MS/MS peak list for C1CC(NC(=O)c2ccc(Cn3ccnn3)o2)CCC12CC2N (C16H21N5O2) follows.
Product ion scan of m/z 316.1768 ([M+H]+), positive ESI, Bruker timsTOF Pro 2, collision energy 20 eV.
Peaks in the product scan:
247.145	999	C14H19N2O2+
122.097	619	C8H12N+
165.104	523	C9H13N2O+
218.119	460	C13H16NO2+
316.177	423	C16H22N5O2+
230.119	398	C14H16NO2+
176.108	257	C11H14NO+
148.076	223	C9H10NO+
219.150	207	C13H19N2O+
126.056	184	C6H8NO2+
138.093	149	C8H12NO+
187.113	102
107.086	93	C8H11+
124.040	84	C6H6NO2+
83.050	73	C5H7O+
202.123	70	C13H16NO+
299.151	63	C16H19N4O2+
105.071	61	C8H9+
229.134	61	C14H17N2O+
95.087	49	C7H11+
CCS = 173.6
